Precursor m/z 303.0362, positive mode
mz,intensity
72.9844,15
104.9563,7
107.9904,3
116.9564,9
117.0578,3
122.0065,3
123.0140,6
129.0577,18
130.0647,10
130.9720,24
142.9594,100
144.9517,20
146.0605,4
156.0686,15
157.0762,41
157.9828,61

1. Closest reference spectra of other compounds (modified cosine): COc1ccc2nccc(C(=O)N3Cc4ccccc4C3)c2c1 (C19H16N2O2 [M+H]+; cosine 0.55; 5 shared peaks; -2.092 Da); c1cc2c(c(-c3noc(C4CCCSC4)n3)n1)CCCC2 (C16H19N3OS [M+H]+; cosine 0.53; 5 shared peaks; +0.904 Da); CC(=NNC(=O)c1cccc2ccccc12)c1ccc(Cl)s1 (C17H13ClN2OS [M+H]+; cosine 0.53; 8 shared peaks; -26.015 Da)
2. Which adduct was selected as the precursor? [M+H]+
3. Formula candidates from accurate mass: C13H16ClO2PS (-2.6 ppm), C15H11ClN2OS (+2.9 ppm), C16H9F2O2P (-6.3 ppm), C11H17Cl2FO2S (-7.0 ppm), C10H5F3N4O4 (+8.7 ppm); 73 CHNOPSFCl formulas within 10 ppm
4. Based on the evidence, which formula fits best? C15H11ClN2OS
5. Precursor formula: C15H12ClN2OS+
6. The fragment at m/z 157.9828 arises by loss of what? C9H7NO
7. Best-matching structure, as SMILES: CN(C(=O)c1ccc(Cl)s1)c1cccc2ncccc12
8. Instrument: Bruker timsTOF Pro 2
9. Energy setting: 60 eV
10. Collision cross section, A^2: 168.8
